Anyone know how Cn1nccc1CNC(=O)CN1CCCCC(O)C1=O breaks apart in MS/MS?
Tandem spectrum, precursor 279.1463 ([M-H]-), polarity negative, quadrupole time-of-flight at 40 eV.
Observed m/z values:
(81.0462;100) (C4H5N2-)
(83.0250;5) (C3H3N2O-)
(96.0566;4) (C4H6N3-)
(98.0616;5) (C5H8NO-)
(152.0823;4) (C7H10N3O-)
(165.0782;4) (C7H9N4O-)
(167.0941;27) (C7H11N4O-)
(179.0936;4) (C8H11N4O-)
(193.1094;7) (C9H13N4O-)
(233.1415;70) (C12H17N4O-)
(249.1366;23) (C12H17N4O2-)
(251.1512;17) (C12H19N4O2-)
